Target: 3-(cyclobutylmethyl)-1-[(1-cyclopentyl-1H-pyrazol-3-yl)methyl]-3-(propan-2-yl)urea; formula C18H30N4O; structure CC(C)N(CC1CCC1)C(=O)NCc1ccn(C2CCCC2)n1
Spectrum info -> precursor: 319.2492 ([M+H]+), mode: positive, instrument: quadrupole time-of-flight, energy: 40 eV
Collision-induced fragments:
69.0711 (4) C5H9+; 81.0458 (59) C4H5N2+; 86.0606 (3) C4H8NO+; 124.0515 (4) C5H6N3O+; 128.1443 (12) C8H18N+; 149.1080 (100) C9H13N2+
